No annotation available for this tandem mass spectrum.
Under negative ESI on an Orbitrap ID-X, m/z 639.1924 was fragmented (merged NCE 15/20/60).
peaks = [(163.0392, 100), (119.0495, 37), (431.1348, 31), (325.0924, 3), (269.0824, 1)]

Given [M+HCOO]-, one obtains M = 639.1924 - 44.9982 = 594.1942 Da.
Within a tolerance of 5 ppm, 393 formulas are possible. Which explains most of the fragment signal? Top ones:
C39H28F2N2S +0.1 ppm, 100%
C26H30N10O3S2 -0.3 ppm, 100%
C28H34O14 -1.1 ppm, 100%
Tied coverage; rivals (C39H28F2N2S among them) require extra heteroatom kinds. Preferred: C28H34O14, -1.1 ppm, RDBE 12.
Reading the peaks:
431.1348 C22H23O9-, loss of C7H12O7
325.0924 C15H17O8-, loss of C14H18O8
163.0392 C9H7O3-, loss of C20H28O13; coumarate
119.0495 C8H7O-, loss of C21H28O15
Structural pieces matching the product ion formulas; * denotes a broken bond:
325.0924 *OC(=O)C=Cc1ccc(OC2OC(CO)C(O)C(O)C2O)cc1
163.0392 *OC(=O)C=Cc1ccc(O*)cc1
119.0495 *C=Cc1ccc(O*)cc1
Which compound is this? Shancigusin I, C28H34O14, SMILES O=C(C=Cc1ccc(OC2OC(CO)C(O)C(O)C2O)cc1)OCc1ccc(OC2OC(CO)C(O)C(O)C2O)cc1.
